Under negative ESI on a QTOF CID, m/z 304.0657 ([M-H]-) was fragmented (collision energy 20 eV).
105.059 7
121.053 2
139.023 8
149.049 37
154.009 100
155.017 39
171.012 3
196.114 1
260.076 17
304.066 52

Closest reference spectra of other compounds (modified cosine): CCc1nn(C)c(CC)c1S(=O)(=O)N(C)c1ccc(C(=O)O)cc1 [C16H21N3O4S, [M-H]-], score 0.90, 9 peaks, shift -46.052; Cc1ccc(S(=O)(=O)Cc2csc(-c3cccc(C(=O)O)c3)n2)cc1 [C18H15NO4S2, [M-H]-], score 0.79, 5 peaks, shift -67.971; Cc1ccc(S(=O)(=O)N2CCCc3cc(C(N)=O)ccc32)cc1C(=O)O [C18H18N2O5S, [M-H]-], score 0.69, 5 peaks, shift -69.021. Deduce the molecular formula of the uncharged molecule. C15H15NO4S. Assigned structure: Cc1ccc(S(=O)(=O)N(C)c2ccc(C(=O)O)cc2)cc1.
